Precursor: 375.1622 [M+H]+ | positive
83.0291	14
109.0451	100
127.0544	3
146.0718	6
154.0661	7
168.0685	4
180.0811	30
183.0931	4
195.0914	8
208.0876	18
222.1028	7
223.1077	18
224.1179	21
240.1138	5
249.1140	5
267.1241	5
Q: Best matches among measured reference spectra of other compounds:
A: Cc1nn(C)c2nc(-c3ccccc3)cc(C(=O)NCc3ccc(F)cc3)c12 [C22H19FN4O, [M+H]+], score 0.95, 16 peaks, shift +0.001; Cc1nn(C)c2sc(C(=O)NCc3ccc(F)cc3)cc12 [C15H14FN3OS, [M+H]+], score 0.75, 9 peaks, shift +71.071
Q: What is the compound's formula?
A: C22H19FN4O
Q: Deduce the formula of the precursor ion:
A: C22H20FN4O+
Q: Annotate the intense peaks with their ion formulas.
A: 224.1179 C14H14N3+, 154.0661 C8H9FNO+, 109.0451 C7H6F+
Q: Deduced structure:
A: Cc1nn(C)c2nc(-c3ccccc3)cc(C(=O)NCc3ccccc3F)c12
Q: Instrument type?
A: Bruker timsTOF Pro 2
Q: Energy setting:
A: 60 eV
Q: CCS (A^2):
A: 194.4
